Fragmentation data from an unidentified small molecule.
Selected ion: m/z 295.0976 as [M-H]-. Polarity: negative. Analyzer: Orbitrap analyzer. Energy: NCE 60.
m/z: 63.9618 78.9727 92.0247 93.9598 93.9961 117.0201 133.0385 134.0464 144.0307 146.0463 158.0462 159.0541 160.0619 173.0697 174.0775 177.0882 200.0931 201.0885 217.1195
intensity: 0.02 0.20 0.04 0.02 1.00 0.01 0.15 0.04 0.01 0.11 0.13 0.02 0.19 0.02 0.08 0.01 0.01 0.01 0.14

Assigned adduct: [M-H]-. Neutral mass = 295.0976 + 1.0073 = 296.1049 Da.
How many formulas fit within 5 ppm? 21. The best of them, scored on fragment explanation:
C11H16N6O2S -2.3 ppm, 99%
C10H20N2O6S +2.3 ppm, 56%
C9H10F2N10 -3.1 ppm, 38%
C11H13F5N4 -3.9 ppm, 35%
Preferred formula C11H16N6O2S -- -2.3 ppm, RDBE 7, strongest fragment support.
Fragment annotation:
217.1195 C10H13N6-, loss of CH2O2S
160.0619 C7H6N5-, loss of C4H9NO2S
158.0462 C7H4N5-, loss of C4H11NO2S
146.0463 C6H4N5-, loss of C5H11NO2S
133.0385 C5H3N5-, loss of C6H12NO2S
93.9961 CH4NO2S-, loss of C10H11N5
78.9727 HNO2S-, loss of C11H14N5
Matched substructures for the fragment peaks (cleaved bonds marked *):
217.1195 *N1CCN(c2ncnc3nc[nH]c23)CC1C
133.0385 *N(*)c1ncnc2nc[nH]c12
93.9961 *N(*)S(C)(=O)=O
Record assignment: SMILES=C1CN(c2ncnc3nc[nH]c23)CC(C)N1S(C)(=O)=O; formula=C11H16N6O2S
